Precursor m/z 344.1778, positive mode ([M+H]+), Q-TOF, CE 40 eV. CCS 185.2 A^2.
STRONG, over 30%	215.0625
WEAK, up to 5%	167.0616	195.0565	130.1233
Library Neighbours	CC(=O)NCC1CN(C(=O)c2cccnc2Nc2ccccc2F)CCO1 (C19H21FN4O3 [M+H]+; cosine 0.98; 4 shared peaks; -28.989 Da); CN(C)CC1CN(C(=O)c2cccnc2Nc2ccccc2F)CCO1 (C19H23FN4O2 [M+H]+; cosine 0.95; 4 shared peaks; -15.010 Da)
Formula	C19H22FN3O2
Groups	amide, aniline nitrogen, benzene ring, pyridine, morpholine, aryl fluoride
Smiles	CC1CN(C(=O)c2cccnc2Nc2ccccc2F)CC(C)(C)O1
